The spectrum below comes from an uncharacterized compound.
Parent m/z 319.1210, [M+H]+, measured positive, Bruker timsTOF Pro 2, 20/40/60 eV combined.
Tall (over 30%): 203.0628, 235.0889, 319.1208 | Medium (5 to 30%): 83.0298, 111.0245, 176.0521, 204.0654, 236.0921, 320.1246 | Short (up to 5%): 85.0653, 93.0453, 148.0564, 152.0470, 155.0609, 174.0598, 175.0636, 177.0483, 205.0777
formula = C15H15FN4O3
rdbe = 10
smiles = c1c(F)ccc2oc(N3CC(OC)CC3c3nc(C)no3)nc12
